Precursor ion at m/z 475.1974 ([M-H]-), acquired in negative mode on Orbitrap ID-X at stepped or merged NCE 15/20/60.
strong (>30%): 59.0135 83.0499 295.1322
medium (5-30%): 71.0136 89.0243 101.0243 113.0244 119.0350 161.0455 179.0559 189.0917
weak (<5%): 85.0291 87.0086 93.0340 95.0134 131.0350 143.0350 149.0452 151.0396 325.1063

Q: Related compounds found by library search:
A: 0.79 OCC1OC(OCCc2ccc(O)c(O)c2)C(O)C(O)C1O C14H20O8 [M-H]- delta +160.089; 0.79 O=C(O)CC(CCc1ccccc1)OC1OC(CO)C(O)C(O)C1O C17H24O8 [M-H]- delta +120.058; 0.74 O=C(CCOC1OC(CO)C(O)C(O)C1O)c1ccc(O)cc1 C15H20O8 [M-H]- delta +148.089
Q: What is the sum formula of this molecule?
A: C25H32O9
Q: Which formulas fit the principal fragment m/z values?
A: 189.0917 C12H13O2-; 179.0559 C6H11O6-; 89.0243 C3H5O3-; 83.0499 C5H7O-; 59.0135 C2H3O2-
Q: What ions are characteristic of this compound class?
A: 113.0244 = hexuronic-acid or hexose ring fragment; 59.0135 = acetate or sugar cross-ring ion
Q: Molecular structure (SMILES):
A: O=C(CCc1ccc(O)cc1)CC(CCc1ccc(O)cc1)OC1OC(CO)C(O)C(O)C1O
Q: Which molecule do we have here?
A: 1,7-bis(4-hydroxyphenyl)-5-[(2R,3R,4S,5S,6R)-3,4,5-trihydroxy-6-(hydroxymethyl)oxan-2-yl]oxyheptan-3-one
Q: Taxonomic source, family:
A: Betulaceae
